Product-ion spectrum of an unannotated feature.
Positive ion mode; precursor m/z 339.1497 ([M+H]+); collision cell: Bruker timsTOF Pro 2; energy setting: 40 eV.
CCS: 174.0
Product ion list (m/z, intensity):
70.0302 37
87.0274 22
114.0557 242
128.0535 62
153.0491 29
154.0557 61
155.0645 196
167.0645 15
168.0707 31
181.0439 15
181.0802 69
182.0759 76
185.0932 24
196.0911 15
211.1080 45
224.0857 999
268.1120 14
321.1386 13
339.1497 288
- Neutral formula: C15H22N4O3S
- Can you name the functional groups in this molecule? amide, aniline nitrogen, piperazine, morpholine, thiazole
- Structure, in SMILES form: Cc1nc(N2CCN(C(=O)C(=O)N3CCOCC3)CC2)sc1C
